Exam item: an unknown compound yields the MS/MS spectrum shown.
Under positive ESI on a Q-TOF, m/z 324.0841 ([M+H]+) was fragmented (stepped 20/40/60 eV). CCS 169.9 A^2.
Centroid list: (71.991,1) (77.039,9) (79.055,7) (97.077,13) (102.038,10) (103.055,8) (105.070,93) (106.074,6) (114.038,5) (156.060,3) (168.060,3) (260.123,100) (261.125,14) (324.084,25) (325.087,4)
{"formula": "C14H17N3O2S2", "smiles": "Cc1ccccc1CS(=O)(=O)c1nnc(N2CCCC2)s1"}
